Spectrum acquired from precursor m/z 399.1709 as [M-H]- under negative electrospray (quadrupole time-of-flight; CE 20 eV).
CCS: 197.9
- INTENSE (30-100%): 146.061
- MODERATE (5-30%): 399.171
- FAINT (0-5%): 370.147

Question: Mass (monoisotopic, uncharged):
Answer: 400.1787
Question: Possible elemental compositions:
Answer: C22H28ClF3O (+0.2 ppm), C25H24N2O3 (-1.3 ppm), C15H31ClFN4O3P (-6.1 ppm), C17H33FO5S2 (+7.1 ppm), C23H21FN6 (-7.5 ppm); 106 CHNOPSFCl formulas within 10 ppm
Question: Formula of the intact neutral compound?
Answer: C25H24N2O3
Question: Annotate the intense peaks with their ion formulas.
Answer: 146.061 C9H8NO-
Question: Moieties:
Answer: amide, lactam, benzene ring
Question: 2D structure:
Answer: CC(NC(=O)C1CNC(=O)c2ccccc21)c1cccc(OCc2ccccc2)c1
